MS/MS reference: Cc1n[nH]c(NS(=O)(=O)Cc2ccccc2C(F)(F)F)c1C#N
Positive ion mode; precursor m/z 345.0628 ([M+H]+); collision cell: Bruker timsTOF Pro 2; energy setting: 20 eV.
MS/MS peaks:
345.0626 ... 11.1 [C13H12F3N4O2S+]
281.1005 ... 7.0
261.0951 ... 100.0
241.0887 ... 72.9
169.0183 ... 37.7 [C5H5N4OS+]
159.0424 ... 55.6 [C8H6F3+]
Ion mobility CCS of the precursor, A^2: 168.0
